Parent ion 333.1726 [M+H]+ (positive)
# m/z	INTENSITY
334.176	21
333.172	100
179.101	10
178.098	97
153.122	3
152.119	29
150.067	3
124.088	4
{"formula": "C17H21FN4O2", "groups": "methoxy, urea, benzene ring, pyrazole, aryl fluoride", "smiles": "COc1cc(F)cc(CNC(=O)Nc2cc(C3CCC3)nn2C)c1", "instrument": "Bruker timsTOF Pro 2", "collision_energy": "20 eV", "ccs": "185.2"}
